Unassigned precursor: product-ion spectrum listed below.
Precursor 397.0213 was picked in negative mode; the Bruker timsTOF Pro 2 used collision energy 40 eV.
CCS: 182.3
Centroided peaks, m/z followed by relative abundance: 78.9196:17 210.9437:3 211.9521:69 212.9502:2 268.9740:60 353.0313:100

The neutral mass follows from [M-H]- as 397.0213 + 1.0073 = 398.0286 Da.
The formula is C16H16BrFN2O4 (+2.1 ppm, RDBE 9).
Observed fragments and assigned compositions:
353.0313 C15H15BrFN2O2-, loss of carbon dioxide (CO2)
268.9740 C10H7BrFN2O-, loss of C6H8O3
211.9521 C8H4BrFN-, loss of C8H11NO4
78.9196 Br-, loss of C16H15FN2O4; bromide
Candidate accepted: O=C(O)CN(C(=O)c1cc2c(F)cc(Br)cc2[nH]1)C1CCOCC1, C16H16BrFN2O4.
